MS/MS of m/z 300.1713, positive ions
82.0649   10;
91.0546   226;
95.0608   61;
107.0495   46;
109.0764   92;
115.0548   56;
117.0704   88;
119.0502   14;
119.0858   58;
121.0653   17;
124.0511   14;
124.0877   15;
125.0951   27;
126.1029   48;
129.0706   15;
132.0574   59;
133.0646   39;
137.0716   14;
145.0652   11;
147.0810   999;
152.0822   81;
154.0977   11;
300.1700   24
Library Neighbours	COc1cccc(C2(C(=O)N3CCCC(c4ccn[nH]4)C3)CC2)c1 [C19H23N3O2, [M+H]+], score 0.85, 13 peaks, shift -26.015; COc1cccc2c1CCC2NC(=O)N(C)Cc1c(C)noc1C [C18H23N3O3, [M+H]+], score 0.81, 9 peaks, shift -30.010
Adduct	[M+H]+
Candidate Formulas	C9H23ClFN7O (+1.2 ppm), C17H21N3O2 (+2.2 ppm), C14H25ClF3N (+4.2 ppm), C12H21F4N3O (+6.5 ppm), C13H27ClFNO3 (-7.8 ppm); 22 CHNOPSFCl formulas within 10 ppm
Formula	C17H21N3O2
Smiles	C(C)c1nn(C)cc1NC(=O)C1CCc2ccc(OC)cc21
Name	N-(3-ethyl-1-methyl-1H-pyrazol-4-yl)-6-methoxy-2,3-dihydro-1H-indene-1-carboxamide
Instrument	Bruker timsTOF Pro 2
Collision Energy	40 eV
Ccs	175.5
